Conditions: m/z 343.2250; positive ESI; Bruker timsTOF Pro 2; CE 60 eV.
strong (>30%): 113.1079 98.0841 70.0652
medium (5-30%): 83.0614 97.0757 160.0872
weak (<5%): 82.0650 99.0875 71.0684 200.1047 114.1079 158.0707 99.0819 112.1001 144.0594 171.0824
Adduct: [M+H]+
Precursor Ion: C18H27N6O+
Formula: C18H26N6O
Rdbe: 9
Groups: amide; tertiary amine; aniline nitrogen; benzene ring; piperazine; pyrazole
Smiles: CN1CCN(CC(=O)N2CCN(c3cccc4[nH]ncc34)CC2)CC1
